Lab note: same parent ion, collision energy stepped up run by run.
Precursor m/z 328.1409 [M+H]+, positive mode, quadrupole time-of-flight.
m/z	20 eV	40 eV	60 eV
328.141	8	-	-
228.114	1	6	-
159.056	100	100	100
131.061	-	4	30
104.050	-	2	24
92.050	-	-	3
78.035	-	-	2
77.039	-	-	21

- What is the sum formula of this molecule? C16H17N5O3
- Annotated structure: Cc1ccn2ncc(C(=O)NC3COCC3Oc3cn[nH]c3)c2c1
